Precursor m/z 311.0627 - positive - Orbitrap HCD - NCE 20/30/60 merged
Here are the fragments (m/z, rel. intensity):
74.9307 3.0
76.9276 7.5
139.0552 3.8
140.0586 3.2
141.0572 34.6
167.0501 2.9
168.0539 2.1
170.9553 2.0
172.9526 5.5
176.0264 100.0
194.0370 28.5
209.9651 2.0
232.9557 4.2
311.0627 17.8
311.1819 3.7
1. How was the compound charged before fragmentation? [M+H]+
2. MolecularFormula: C14H15ClN2O2S
3. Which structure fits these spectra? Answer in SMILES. O=S1(=O)CCC(NCc2ccc(Cl)c3cccnc23)C1
